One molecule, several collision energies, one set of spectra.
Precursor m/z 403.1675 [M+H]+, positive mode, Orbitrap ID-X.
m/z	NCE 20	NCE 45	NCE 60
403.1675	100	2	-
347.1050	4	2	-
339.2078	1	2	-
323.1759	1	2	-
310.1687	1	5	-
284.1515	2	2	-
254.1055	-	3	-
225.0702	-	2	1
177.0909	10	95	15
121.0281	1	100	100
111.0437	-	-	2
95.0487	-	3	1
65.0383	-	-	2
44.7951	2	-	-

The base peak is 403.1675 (C21H27N2O4S+) when the collision energy is low and 121.0281 (C7H5O2+) when it is high.
Q: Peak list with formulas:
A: 177.0909 C11H13O2+, 121.0281 C7H5O2+
Q: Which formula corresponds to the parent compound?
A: C21H26N2O4S
Q: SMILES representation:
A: CCCCOc1ccc(C(=O)Nc2ccc(N3CCCCS3(=O)=O)cc2)cc1
